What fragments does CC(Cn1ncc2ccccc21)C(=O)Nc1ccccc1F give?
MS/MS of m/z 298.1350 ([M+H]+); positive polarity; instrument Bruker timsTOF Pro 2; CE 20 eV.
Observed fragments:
faint (up to 5%): 69.0343 [C4H5O+], 298.1363 [C17H17FN3O+] | moderate (5 to 30%): 131.0609 [C8H7N2+], 180.0824 [C10H11FNO+] | intense (over 30%): 187.0873 [C11H11N2O+]
CCS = 169.9
